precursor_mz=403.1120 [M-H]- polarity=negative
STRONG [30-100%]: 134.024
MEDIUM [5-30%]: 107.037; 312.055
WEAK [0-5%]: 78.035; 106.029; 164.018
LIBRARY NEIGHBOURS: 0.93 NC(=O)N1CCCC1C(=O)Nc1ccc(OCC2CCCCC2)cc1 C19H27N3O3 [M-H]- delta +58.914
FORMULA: C23H20N2O3S
PRECURSOR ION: C23H19N2O3S-
SMILES: O=C(CN1C(=O)CSc2ccccc21)Nc1ccc(OCc2ccccc2)cc1
NAME: N-[4-(benzyloxy)phenyl]-2-(3-oxo-3,4-dihydro-2H-1,4-benzothiazin-4-yl)acetamide
INSTRUMENT: Bruker timsTOF Pro 2
COLLISION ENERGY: 40 eV
CCS: 219.6
